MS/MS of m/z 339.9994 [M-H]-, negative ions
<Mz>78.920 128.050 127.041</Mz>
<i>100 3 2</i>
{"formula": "C14H13BrFNO3", "fragments": "128.050 C9H6N-; 78.920 Br-", "diagnostic_ions": "78.920 = bromide", "smiles": "O=C(O)C1CC1C(=O)N1CCc2c(ccc(Br)c2F)C1", "instrument": "Bruker timsTOF Pro 2", "collision_energy": "60 eV", "ccs": "170.5"}
